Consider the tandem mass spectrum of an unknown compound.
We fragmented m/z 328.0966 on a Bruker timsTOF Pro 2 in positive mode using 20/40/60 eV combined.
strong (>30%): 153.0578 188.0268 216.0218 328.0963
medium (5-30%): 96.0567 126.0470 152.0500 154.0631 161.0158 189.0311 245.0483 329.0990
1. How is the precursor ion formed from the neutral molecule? [M+H]+
2. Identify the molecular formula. C16H14ClN5O
3. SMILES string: Cn1cnnc1CNC(=O)c1cncc(-c2ccc(Cl)cc2)c1
